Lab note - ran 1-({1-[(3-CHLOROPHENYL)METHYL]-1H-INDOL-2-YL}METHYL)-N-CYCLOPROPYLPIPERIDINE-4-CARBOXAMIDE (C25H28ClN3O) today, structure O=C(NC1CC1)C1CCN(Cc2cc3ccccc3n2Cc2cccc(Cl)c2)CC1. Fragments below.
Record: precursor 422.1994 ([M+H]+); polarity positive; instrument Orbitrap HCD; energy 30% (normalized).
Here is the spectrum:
# M/Z,abundance,Ion
254.073,100,C16H13ClN+
219.104,71,C16H13N+
218.096,6,C16H12N+
